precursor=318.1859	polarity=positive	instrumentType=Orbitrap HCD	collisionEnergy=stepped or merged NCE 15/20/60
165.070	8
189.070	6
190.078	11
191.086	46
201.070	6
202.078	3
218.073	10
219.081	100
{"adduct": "[M+H]+", "formula": "C22H23NO", "smiles": "O=C1C(=Cc2ccccc2)C(NC2CCCCC2)c2ccccc21", "name": "(E/Z)-BCI"}
